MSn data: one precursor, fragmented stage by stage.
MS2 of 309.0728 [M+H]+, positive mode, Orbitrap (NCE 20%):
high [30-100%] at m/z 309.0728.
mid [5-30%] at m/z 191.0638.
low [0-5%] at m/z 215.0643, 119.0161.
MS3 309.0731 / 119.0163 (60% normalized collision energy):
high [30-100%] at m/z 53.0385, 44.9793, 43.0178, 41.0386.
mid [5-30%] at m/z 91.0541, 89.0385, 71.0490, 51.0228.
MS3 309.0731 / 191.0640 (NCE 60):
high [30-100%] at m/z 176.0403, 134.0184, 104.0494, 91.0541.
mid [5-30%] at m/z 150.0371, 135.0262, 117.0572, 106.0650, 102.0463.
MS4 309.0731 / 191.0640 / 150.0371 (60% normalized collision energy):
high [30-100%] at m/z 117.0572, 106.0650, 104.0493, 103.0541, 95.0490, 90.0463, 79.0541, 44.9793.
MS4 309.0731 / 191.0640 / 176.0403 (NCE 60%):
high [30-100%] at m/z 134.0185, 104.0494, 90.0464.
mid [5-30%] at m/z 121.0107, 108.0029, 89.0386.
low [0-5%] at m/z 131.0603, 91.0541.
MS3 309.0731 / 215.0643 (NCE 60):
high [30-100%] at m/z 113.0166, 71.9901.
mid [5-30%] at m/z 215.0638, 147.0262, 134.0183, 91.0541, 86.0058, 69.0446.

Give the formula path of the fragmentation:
C14H17N2O2S2+, minus C10H10N2S gives C4H7O2S+
C14H17N2O2S2+, minus C4H6O2S gives C10H11N2S+, minus C2H3N gives C8H8NS+
C14H17N2O2S2+, minus C4H6O2S gives C10H11N2S+, minus CH3 gives C9H8N2S+
C14H17N2O2S2+, minus C2H6O2S gives C12H11N2S+
Give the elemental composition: C14H16N2O2S2
Molecule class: Amines
SMILES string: CN(c1nc(-c2ccccc2)cs1)C1CCS(=O)(=O)C1
